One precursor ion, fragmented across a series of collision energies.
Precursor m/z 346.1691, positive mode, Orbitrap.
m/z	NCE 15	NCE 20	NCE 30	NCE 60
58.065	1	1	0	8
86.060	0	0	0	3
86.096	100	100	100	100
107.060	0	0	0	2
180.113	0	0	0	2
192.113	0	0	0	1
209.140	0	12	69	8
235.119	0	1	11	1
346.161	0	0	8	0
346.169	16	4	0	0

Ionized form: [M+H]+
Fragment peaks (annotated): 86.096 C5H12N+
Determine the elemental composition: C17H23N5OS
Which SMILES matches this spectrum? n1nc(CN(CC)CC)n2nc(C(CC)Oc3ccccc3)sc12
